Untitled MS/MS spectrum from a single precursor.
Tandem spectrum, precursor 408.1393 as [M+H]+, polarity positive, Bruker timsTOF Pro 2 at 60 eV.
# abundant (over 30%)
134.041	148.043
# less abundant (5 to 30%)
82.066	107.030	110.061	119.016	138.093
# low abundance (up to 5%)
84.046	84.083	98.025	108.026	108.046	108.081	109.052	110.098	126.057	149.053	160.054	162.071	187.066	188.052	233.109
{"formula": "C19H22FN3O4S", "smiles": "CCN(Cc1ccc(C#N)cc1F)C(=O)C1CC(=O)N(C2CCS(=O)(=O)C2)C1"}
